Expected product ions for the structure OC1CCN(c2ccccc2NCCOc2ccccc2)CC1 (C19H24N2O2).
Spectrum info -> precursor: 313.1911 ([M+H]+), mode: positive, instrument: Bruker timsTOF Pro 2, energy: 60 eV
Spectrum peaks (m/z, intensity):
strong (>30%): 119.061 [C7H7N2+] 131.062 [C8H7N2+] 132.069 [C8H8N2+] 133.077 [C8H9N2+] 145.077 [C9H9N2+] 147.092 [C9H11N2+] 173.108 [C11H13N2+]
medium (5-30%): 92.050 [C6H6N+] 118.053 [C7H6N2+] 130.066 [C9H8N+] 146.086 [C9H10N2+] 159.092 [C10H11N2+]
Collision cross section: 170.6
